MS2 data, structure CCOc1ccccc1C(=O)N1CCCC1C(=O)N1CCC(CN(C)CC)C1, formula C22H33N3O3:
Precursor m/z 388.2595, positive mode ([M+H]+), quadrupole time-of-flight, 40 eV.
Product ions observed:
121.0291:7 121.0654:24 131.0496:5 149.0603:100 218.1177:3
